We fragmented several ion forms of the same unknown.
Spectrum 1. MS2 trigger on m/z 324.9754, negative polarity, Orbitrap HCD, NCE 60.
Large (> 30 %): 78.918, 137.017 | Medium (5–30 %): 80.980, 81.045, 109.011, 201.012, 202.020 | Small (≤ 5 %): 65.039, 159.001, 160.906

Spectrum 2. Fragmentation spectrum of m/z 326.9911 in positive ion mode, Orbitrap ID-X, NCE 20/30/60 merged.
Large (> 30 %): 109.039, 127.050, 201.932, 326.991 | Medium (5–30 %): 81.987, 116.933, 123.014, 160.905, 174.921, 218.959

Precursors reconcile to 325.9827 from 324.9754 as [M-H]-; 325.9838 from 326.9911 as [M+H]+.
Q: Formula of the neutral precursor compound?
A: C11H11BrN4OS
Q: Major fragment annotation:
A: from the [M-H]- precursor, 137.017 C6H5N2S-, 109.011 C6H5S-, 81.045 C4H5N2-, 80.980 C4HS-, 78.918 Br-
Q: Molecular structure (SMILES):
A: CC(=NNC(=O)c1cc(C)[nH]n1)c1ccc(Br)s1
